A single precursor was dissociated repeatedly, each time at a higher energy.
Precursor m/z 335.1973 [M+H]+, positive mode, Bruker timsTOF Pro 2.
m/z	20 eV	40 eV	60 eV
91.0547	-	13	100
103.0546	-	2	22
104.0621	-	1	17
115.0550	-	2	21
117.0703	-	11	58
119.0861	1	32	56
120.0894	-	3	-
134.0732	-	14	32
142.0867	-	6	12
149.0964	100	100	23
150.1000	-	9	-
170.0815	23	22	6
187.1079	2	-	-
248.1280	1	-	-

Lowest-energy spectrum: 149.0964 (C10H13O+) on top. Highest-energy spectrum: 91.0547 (C7H7+) on top.
Q: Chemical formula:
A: C18H26N2O4
Q: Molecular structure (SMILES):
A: O(C)c1ccc(C)cc1C(C)NC(=O)CCC(=O)N1CCOCC1
